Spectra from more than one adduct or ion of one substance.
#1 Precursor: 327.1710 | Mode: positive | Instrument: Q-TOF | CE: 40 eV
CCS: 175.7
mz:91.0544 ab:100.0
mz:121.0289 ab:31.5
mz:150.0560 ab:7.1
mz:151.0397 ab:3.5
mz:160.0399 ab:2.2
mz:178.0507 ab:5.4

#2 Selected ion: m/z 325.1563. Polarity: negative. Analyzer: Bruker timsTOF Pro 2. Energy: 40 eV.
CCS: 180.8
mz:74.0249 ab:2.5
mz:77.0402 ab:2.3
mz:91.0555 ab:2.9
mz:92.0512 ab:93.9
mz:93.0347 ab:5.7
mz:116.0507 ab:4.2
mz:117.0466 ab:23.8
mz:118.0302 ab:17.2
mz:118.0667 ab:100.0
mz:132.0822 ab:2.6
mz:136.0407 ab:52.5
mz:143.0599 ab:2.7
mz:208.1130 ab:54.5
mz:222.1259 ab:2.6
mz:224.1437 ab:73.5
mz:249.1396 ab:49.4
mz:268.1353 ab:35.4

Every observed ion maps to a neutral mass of 326.1637 from 327.1710 as [M+H]+; 326.1636 from 325.1563 as [M-H]-.
1. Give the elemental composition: C19H22N2O3
2. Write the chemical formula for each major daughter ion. from the [M+H]+ precursor, 178.0507 C9H8NO3+, 150.0560 C8H8NO2+, 121.0289 C7H5O2+, 91.0544 C7H7+
3. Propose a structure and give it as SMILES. CC(CCc1ccccc1)NC(=O)COc1ccccc1C(N)=O
